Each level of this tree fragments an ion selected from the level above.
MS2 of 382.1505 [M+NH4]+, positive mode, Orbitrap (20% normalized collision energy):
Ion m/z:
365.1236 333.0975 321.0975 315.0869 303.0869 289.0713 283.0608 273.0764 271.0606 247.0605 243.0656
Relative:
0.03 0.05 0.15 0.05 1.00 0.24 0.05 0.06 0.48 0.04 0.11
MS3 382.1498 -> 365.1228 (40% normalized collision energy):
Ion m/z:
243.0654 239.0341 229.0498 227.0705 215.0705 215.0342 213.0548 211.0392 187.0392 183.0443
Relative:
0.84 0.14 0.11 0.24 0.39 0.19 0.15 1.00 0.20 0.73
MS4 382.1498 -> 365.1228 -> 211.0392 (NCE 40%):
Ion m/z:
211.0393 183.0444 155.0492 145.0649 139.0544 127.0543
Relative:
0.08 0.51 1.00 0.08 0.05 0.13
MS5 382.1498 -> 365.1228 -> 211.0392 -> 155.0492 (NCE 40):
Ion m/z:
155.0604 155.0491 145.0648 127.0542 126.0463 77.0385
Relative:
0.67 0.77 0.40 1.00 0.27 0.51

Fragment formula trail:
C18H24NO8+ -(H3N)-> C18H21O8+ -(C5H14O5)-> C13H7O3+ -(C2O2)-> C11H7O+
- Identify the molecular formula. C18H20O8
- Superclass/class: Indanes / Indanones
- Annotated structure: COC(=O)CC1CC2(C(=O)c3c(O)cccc3C2(O)C(=O)OC)C(C)O1
